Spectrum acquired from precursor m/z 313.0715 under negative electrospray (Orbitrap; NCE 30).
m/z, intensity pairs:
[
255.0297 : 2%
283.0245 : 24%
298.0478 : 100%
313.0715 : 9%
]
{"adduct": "[M-H]-", "neutral_mass": "314.0790", "formula": "C17H14O6", "rdbe": "11", "np_class": "Shikimates and Phenylpropanoids; Flavonoids", "groups": "phenol; methoxy; benzene ring", "name": "Kumatakenin", "smiles": "COc1cc(O)c2c(=O)c(OC)c(-c3ccc(O)cc3)oc2c1", "reported_from": "Glycyrrhiza glabra, Chiliadenus iphionoides, among others"}
